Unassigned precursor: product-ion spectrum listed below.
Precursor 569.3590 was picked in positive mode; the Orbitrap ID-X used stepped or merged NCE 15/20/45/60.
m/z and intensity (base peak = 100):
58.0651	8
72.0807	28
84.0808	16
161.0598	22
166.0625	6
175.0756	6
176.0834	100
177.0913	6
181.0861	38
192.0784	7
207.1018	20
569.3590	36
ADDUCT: [M+H]+
PRECURSOR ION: C33H49N2O6+
FRAGMENTS: 181.0861 C10H13O3+; 176.0834 C11H12O2+; 72.0807 C4H10N+
FORMULA: C33H48N2O6
SMILES: COc1cc(C=CCCCN2CCCN(CCCC=Cc3cc(OC)c(OC)c(OC)c3)CC2)cc(OC)c1OC
